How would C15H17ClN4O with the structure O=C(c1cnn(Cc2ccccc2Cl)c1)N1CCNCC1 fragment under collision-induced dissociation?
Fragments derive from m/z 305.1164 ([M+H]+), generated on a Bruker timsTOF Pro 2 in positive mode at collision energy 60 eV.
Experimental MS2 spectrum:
89.039 10
99.000 6
125.016 100
